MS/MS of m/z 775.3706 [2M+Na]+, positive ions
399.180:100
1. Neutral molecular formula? C22H24N4O2
2. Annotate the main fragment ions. 399.180 C22H24N4NaO2+
3. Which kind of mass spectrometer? Bruker timsTOF Pro 2
4. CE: 60 eV
5. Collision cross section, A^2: 268.3
